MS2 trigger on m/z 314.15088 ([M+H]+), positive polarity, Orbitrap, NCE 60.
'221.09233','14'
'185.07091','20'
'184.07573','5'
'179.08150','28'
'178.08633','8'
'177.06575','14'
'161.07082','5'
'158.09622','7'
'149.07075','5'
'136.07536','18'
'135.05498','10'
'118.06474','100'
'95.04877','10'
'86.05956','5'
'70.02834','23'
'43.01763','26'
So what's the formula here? C17H19N3O3
What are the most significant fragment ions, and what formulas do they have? 221.09233 C11H13N2O3+, 185.07091 C11H9N2O+, 179.08150 C9H11N2O2+, 177.06575 C9H9N2O2+, 135.05498 C7H7N2O+, 86.05956 C4H8NO+, 70.02834 C3H4NO+, 43.01763 C2H3O+
Annotated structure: CC(=O)c1c(N2CCOCC2)nc(=O)n(-c2ccccc2)c1C
